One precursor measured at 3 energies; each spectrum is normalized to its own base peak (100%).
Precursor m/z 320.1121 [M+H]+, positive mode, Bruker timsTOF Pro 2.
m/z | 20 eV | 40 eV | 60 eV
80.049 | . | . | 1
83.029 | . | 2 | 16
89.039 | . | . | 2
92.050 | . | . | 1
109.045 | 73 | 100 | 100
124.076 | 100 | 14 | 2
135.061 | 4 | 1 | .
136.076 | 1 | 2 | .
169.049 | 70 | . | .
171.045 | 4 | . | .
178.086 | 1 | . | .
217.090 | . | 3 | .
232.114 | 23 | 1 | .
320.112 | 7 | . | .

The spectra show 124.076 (C7H10NO+) as the strongest signal at low energy, with 109.045 (C7H6F+) taking its place at high energy.
Question: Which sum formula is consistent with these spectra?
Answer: C17H18FNO2S
Question: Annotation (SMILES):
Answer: COc1ccccc1NC(=O)C(C)SCc1ccccc1F
